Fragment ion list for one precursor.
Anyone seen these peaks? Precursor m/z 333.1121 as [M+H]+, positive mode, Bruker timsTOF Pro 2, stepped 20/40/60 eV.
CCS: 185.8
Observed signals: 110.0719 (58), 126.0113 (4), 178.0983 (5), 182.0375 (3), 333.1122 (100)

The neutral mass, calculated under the [M+H]+ assumption, is 333.1121 - 1.0073 = 332.1048 Da.
Formula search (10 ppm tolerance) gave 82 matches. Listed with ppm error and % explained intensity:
C21H16O4 -0.1 ppm, 100%
C16H17ClN4O2 +2.5 ppm, 100%
C18H17FO5 -3.5 ppm, 100%
Explained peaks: C16H17ClN4O2 ties C21H16O4. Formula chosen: C16H17ClN4O2 (+2.5 ppm, RDBE 10).
What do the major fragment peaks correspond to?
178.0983 C9H12N3O+, loss of C7H6ClNO
126.0113 C6H5ClN+, loss of C10H13N3O2
110.0719 C5H8N3+, loss of C11H10ClNO2
Substructures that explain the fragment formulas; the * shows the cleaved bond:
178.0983 *C1CCC(=O)N(c2cnn(C)c2)C1
126.0113 *Nc1ccc(Cl)cc1
110.0719 *CN(*)c1cnn(C)c1
Formula C16H17ClN4O2 - structure Clc1ccc(NC(=O)C2CCC(=O)N(c3cnn(C)c3)C2)cc1.
